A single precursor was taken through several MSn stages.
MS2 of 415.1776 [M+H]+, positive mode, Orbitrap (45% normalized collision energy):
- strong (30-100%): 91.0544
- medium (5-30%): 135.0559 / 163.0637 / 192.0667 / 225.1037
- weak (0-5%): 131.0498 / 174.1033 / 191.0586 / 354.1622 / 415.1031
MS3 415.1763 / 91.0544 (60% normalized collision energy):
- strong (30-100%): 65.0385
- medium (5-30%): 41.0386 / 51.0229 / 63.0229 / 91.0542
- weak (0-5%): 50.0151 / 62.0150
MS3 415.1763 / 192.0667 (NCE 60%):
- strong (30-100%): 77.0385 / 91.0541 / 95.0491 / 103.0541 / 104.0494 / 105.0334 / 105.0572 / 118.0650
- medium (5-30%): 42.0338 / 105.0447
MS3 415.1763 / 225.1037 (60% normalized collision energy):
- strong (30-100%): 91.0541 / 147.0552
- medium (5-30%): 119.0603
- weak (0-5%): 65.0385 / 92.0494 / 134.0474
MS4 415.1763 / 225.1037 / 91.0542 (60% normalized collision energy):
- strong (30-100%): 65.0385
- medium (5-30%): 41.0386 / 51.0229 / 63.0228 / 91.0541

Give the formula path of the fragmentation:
C24H23N4O3+, minus C17H16N4O3 gives C7H7+
C24H23N4O3+, minus C14H13N3 gives C10H10NO3+
Q: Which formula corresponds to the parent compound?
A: C24H22N4O3
Q: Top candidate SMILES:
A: CC(NC(=O)OCc1ccccc1)c1ccc(C(=O)Nc2ccnc3[nH]ccc23)cc1
